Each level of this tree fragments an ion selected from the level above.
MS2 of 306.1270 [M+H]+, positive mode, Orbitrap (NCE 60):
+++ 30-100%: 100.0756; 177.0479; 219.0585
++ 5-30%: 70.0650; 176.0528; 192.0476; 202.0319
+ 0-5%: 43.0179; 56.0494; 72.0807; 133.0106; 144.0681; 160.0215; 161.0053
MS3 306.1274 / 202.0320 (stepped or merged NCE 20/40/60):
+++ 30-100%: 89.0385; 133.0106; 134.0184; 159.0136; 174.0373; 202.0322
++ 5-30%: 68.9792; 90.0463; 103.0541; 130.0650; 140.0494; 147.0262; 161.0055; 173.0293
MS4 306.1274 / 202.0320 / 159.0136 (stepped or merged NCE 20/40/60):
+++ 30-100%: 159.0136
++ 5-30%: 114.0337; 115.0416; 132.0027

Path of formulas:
C15H20N3O2S+, minus C4H12N2O gives C11H8NOS+, minus C2H3O gives C9H5NS+
Formula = C15H19N3O2S
Smiles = O=c1[nH]c(CN2CCOCC2)nc2sc3c(c12)CCCC3
